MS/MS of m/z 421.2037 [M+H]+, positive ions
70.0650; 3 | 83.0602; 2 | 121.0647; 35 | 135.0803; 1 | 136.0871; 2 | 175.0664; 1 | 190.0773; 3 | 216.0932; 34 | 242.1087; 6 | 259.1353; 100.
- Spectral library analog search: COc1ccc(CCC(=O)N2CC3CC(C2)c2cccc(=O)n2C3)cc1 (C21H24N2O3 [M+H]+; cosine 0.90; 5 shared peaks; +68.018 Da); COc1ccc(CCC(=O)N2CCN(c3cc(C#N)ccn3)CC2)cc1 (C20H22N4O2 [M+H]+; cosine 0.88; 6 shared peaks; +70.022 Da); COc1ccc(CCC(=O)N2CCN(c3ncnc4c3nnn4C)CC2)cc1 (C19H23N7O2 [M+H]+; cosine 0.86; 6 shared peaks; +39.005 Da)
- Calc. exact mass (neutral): 420.1962
- what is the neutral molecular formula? C24H25FN4O2
- Calculated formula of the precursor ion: C24H26FN4O2+
- Output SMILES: c1cc(OC)ccc1CCC(=O)N1CCN(c2ccc(-c3ccc(F)cc3)nn2)CC1
- Which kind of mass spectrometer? Orbitrap ID-X
- CE: NCE 45%
